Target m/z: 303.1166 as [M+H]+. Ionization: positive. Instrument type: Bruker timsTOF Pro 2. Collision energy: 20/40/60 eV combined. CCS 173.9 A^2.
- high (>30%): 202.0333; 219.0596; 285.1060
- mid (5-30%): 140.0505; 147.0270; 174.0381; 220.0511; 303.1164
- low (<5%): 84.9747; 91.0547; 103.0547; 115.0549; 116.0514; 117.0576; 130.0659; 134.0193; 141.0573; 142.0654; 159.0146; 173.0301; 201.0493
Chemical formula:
C16H18N2O2S
Losses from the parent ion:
H2O (water) to 285.1060
Candidate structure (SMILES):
Cc1ccccc1-c1nc(C(=O)NC2CCC(O)C2)cs1
